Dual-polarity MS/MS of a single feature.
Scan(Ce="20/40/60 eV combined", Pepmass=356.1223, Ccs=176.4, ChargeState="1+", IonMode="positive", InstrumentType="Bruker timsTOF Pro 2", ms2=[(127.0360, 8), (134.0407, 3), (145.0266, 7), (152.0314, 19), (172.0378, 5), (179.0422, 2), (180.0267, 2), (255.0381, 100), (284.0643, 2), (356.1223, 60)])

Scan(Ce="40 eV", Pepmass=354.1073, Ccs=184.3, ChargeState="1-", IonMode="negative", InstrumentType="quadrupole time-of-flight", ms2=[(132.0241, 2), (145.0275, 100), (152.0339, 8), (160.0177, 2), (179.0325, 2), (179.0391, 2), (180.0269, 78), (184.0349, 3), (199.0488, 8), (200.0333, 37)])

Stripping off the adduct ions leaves 355.1150 from 356.1223 as [M+H]+, 355.1146 from 354.1073 as [M-H]-.
1. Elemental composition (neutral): C16H16F3N3O3
2. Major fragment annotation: from the [M+H]+ precursor, 255.0381 C11H6F3N2O2+, 145.0266 C7H4F3+
3. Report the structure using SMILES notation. O=C(NCC1CCOC1)c1nn(-c2ccccc2C(F)(F)F)cc1O
